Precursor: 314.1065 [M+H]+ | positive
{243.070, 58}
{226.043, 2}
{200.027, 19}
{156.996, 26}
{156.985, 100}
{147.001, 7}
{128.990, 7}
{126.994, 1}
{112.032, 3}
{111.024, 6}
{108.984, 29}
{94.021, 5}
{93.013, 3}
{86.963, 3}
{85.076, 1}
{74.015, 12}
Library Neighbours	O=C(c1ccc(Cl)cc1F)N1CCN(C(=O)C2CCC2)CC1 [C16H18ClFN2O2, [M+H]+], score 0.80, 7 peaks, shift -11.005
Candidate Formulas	C14H17ClFN3O2 (-0.3 ppm), C11H20FNO6S (-1.0 ppm), C7H16F5N5OS (-1.1 ppm), C12H21F2NO2S2 (+3.3 ppm), C16H16N3O2P (+3.9 ppm); 21 CHNOPSFCl formulas within 5 ppm
Formula	C14H17ClFN3O2
Groups	amide, urea, benzene ring, piperazine, aryl fluoride, aryl chloride
Smiles	CCNC(=O)N1CCN(C(=O)c2cc(Cl)ccc2F)CC1
Instrument	Orbitrap ID-X, MSn scans merged into one pseudo-MS2
Collision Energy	NCE 15/20/40/60 merged
